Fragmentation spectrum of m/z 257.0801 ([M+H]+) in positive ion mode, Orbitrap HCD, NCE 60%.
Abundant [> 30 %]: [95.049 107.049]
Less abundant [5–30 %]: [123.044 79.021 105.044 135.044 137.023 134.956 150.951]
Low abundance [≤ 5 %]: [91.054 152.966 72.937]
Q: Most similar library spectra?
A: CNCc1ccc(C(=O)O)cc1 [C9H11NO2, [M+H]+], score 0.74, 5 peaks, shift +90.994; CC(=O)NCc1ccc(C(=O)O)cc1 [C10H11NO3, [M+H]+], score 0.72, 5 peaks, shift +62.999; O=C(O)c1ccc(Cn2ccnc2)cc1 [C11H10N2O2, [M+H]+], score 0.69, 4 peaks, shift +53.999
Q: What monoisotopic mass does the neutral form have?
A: 256.0736
Q: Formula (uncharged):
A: C15H12O4
Q: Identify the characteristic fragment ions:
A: 91.054 = benzyl/tropylium
Q: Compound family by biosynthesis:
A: Shikimates and Phenylpropanoids; Isoflavonoids
Q: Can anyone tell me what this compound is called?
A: s-dihydrodaidzein
Q: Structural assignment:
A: O=C1c2ccc(O)cc2OCC1c1ccc(O)cc1
Q: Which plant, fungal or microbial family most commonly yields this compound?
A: Fabaceae
